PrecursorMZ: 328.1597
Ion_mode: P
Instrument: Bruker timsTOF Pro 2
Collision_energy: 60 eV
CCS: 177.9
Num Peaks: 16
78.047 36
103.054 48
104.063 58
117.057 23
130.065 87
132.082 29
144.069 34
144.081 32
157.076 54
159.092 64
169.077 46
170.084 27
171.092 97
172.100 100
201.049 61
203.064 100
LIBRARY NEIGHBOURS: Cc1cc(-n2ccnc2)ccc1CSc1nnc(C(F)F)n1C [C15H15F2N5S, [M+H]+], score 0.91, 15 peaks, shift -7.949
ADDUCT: [M+H]+
CANDIDATE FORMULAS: C17H21N5S (+2.0 ppm), C13H26FNO5S (+2.6 ppm), C11H26ClN5O2S (+8.7 ppm); 35 CHNOPSFCl formulas within 10 ppm
FORMULA: C17H21N5S
SMILES: Cc1cc(-n2ccnc2)ccc1CSc1nnc(C)n1C(C)C
